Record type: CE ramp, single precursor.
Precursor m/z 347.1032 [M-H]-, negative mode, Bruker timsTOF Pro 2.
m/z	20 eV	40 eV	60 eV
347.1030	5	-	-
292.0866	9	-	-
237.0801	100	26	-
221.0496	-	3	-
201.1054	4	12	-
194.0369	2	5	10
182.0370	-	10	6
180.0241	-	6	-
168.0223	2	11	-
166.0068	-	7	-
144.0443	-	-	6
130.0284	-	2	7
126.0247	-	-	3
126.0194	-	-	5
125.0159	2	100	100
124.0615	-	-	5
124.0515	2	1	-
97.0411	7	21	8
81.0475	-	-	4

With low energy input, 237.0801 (C12H14ClN2O-) is the prominent product ion; with high energy input, 125.0159 (C7H6Cl-) is.
fragments: 237.0801 C12H14ClN2O-; 194.0369 C10H9ClNO-; 182.0370 C9H9ClNO-; 168.0223 C8H7ClNO-; 125.0159 C7H6Cl-
formula: C15H17ClN6O2
smiles: Cc1cc(Cl)ccc1C(=O)N1CCN(C(=O)Cn2cnnn2)CC1
